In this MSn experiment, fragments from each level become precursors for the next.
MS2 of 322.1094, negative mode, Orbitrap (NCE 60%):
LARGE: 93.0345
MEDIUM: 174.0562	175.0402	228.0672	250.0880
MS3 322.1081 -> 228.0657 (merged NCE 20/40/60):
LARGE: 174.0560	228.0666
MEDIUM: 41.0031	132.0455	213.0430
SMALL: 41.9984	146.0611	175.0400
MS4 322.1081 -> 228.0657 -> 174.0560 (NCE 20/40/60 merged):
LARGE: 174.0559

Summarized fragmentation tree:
C19H16NO4- -(C6H6O)-> C13H10NO3- -(C3H2O)-> C10H8NO2-
Identify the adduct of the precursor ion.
[M-H]-
What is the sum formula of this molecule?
C19H17NO4
So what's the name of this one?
N-(4-methyl-2-oxo-2H-chromen-7-yl)-2-phenoxypropanamide
Predicted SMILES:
Cc1cc(=O)oc2cc(NC(=O)C(C)Oc3ccccc3)ccc12
